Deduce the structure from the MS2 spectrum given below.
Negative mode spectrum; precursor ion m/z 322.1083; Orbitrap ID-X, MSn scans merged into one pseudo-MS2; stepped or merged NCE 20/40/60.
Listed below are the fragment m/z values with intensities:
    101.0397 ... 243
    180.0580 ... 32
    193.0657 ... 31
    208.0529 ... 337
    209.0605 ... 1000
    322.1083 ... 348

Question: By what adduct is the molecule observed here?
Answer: [M-H]-
Question: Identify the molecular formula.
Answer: C19H17NO4
Question: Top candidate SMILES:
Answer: O=C(c1c(-c2ccccc2)oc2ccc(O)cc12)N1CCOCC1
